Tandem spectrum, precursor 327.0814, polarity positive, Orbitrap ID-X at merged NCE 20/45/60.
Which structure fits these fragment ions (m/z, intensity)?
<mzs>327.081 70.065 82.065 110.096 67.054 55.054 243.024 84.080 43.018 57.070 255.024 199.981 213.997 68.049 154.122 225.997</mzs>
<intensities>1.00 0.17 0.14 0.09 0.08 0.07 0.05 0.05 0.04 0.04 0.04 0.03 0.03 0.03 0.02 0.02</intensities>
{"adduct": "[M+H]+", "formula": "C13H19BrN4O", "fragments": "243.024 C8H12BrN4+, 110.096 C7H12N+, 84.080 C5H10N+, 82.065 C5H8N+, 70.065 C4H8N+, 67.054 C5H7+, 55.054 C4H7+, 43.018 C2H3O+", "diagnostic_ions": "70.065 = pyrrolinium (proline/pyrrolidine immonium), 57.070 = butyl cation", "smiles": "C1CN(C2CCOCC2)CC1Nc1ncc(Br)cn1"}
